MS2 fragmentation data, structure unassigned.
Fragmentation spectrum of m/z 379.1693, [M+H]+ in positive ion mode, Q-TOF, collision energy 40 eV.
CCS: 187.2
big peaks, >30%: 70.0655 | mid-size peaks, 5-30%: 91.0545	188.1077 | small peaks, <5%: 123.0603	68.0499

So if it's [M+H]+, the molecule itself is 379.1693 - 1.0073 = 378.1620 Da.
Tolerance 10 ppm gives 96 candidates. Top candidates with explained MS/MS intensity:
C17H20F2N6O2 +1.2 ppm, 100%
C19H26N2O4S +1.8 ppm, 100%
C14H21F3N6O3 -1.9 ppm, 100%
C12H21ClF2N10 +3.4 ppm, 100%
Equal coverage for C19H26N2O4S and C17H20F2N6O2 in the MS/MS; the formula we report is C19H26N2O4S (+1.8 ppm, RDBE 8).
Given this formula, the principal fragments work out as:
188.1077 C12H14NO+, loss of C7H13NO3S
91.0545 C7H7+, loss of C12H20N2O4S; benzyl/tropylium
70.0655 C4H8N+, loss of C15H19NO4S; pyrrolinium (proline/pyrrolidine immonium)
Likely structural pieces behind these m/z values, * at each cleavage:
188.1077 *C1CCCN1C(=O)Cc1ccccc1
91.0545 *Cc1ccccc1
70.0655 *C1CCCN1*
The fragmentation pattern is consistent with CC1(C)CN(C(=O)C2CCCN2C(=O)Cc2ccccc2)CCS1(=O)=O, formula C19H26N2O4S.
